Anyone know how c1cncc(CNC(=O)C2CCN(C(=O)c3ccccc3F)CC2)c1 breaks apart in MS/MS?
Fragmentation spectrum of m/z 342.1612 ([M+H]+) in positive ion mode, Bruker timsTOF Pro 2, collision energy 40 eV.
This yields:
ions = [(123.0244, 100, "C7H4FO+"), (109.0763, 12, "C6H9N2+"), (206.0982, 11, "C12H13FNO+"), (95.0293, 6, "C6H4F+"), (92.0494, 3, "C6H6N+"), (152.0506, 3, "C8H7FNO+")]
Collision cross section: 172.2
